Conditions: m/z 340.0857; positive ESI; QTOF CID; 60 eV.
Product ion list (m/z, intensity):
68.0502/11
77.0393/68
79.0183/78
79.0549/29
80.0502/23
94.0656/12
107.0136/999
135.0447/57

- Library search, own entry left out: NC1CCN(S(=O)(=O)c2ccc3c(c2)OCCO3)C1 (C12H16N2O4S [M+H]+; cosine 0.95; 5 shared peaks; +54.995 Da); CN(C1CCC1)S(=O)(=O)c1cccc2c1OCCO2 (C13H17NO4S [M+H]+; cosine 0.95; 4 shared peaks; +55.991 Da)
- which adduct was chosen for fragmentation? [M+H]+
- Candidate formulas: C15H17NO6S (+2.3 ppm), C13H15Cl2N7 (+5.4 ppm), C7H20F2N5O2PS2 (+5.9 ppm), C11H11ClFN9O (+7.4 ppm); 90 CHNOPSFCl formulas within 10 ppm
- Which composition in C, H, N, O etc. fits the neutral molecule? C15H17NO6S
- Major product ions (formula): 135.0447 C8H7O2+, 107.0136 C6H3O2+, 79.0183 C5H3O+, 77.0393 C6H5+
- Structure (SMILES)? O=C(O)C1CC2CCC1N2S(=O)(=O)c1cccc2c1OCCO2
